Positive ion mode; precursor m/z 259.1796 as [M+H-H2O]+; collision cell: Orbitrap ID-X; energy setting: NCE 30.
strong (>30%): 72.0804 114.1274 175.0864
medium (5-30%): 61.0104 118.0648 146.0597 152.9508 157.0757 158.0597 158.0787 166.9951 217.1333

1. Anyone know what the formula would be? C16H24N2O2
2. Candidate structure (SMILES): COc1ccc(C2C(CNC(C)=O)CCCN2C)cc1
